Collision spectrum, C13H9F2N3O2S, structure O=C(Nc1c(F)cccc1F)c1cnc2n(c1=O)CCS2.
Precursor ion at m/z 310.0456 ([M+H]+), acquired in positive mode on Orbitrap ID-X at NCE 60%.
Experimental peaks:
above 30% of base peak: 199.017 [C10H2FN3O+]
5-30%: 86.006 103.032 104.016 113.016 [C4H5N2S+] 131.027 181.007 [C7H5N2O2S+]
below 5%: 59.990
